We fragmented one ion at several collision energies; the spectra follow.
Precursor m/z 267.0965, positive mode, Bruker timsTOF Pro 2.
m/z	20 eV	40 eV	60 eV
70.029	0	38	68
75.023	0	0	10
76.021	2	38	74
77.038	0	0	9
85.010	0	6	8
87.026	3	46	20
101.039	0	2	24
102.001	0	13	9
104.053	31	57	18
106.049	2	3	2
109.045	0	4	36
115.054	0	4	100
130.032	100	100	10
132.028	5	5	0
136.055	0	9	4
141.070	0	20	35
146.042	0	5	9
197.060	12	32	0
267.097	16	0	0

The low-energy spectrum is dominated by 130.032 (C5H8NOS+), the high-energy spectrum by 115.054 (C9H7+).
Give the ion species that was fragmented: [M+H-CH3OH]+
Fragment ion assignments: 141.070 C8H10FO+, 130.032 C5H8NOS+, 115.054 C9H7+, 109.045 C7H6F+, 104.053 C4H10NS+, 102.001 C3H4NOS+, 101.039 C8H5+, 87.026 C4H7S+
Neutral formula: C14H19FN2O2S
Connectivity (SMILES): COC(CNC(=O)N1CCSCC1)c1ccc(F)cc1
So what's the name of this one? N-[2-(4-fluorophenyl)-2-methoxyethyl]thiomorpholine-4-carboxamide
